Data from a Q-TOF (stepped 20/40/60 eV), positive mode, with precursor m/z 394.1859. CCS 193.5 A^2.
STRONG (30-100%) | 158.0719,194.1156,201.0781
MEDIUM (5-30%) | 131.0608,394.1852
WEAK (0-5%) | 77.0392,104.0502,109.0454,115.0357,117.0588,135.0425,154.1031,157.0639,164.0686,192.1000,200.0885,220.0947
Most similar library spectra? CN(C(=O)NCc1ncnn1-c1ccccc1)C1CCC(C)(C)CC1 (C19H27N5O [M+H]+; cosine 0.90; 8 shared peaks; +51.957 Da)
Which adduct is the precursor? [M+H]+
From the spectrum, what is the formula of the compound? C19H22F3N5O
The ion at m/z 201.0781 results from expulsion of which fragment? C9H14F3N
Any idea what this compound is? N-[(1-phenyl-1H-1,2,4-triazol-5-yl)methyl]-9-(trifluoromethyl)-6-azaspiro[3.5]nonane-6-carboxamide
Inferred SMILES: O=C(NCc1ncnn1-c1ccccc1)N1CCC(C(F)(F)F)C2(CCC2)C1
